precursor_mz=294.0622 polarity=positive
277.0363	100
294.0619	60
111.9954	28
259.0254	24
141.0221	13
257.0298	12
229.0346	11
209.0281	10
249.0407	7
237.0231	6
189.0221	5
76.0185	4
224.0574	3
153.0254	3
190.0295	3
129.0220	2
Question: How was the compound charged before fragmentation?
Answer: [M+H]+
Question: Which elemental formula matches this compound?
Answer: C11H11ClF3N3O
Question: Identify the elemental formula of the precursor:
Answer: C11H12ClF3N3O+
Question: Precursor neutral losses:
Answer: H3N (ammonia) to 277.0363
Question: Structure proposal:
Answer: NC(=O)C1CN(c2ncccc2Cl)CC1C(F)(F)F
Question: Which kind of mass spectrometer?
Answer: Bruker timsTOF Pro 2
Question: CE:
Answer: stepped 20/40/60 eV
Question: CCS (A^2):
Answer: 152.2
